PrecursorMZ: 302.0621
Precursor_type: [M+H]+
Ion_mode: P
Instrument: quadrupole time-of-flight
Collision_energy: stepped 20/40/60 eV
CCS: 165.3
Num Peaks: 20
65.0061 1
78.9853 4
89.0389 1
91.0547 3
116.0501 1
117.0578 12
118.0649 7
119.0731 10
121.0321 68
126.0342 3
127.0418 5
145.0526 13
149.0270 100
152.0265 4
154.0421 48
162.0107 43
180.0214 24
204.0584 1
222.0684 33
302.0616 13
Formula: C13H16ClNO3S
Smiles: CS(=O)(=O)CCCC(=O)N1CCc2c(Cl)cccc21
